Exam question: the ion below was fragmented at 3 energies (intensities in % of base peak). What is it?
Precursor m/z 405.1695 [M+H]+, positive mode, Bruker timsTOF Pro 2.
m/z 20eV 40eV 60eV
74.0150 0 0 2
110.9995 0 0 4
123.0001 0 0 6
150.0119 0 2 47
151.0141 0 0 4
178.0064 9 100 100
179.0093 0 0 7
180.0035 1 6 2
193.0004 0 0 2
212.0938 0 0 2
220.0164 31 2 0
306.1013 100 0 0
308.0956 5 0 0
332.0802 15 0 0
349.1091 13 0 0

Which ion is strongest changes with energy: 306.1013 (C15H17ClN3O2+) at the low end, 178.0064 (C9H5ClNO+) at the high end.
{"formula": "C20H25ClN4O3", "smiles": "C(=O)(c1c(-c2ccccc2Cl)noc1C)N1CCN(C(=O)NC(C)(C)C)CC1"}
